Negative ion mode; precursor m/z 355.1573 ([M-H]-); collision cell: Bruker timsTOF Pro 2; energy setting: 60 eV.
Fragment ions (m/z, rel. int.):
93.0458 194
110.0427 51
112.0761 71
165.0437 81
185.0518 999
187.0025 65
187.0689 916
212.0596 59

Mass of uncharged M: 356.1649. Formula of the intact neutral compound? C19H21FN4O2. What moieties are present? amide; aniline nitrogen; benzene ring; pyridine; pyrrolidine; aryl fluoride. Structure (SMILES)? CNC(=O)C1(C)CCN(C(=O)c2cccnc2Nc2cccc(F)c2)C1.
